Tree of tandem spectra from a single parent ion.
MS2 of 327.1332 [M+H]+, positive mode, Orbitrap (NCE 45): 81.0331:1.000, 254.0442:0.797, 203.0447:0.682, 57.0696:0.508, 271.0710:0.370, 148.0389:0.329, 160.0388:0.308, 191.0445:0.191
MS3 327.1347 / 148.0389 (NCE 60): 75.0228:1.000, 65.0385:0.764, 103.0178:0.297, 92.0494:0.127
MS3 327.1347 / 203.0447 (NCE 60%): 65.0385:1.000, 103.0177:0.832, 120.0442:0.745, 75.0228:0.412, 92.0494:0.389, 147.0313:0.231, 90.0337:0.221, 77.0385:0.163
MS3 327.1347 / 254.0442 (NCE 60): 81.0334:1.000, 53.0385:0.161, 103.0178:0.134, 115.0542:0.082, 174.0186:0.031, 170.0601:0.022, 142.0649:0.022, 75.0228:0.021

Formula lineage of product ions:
C18H19N2O4+, minus C10H13NO2 gives C8H6NO2+
C18H19N2O4+, minus C8H12O gives C10H7N2O3+
C18H19N2O4+, minus C4H11N gives C14H8NO4+
Neutral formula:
C18H18N2O4
Top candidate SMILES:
CC(C)CNC(=O)c1ccc2c(c1)C(=O)N(Cc1ccco1)C2=O
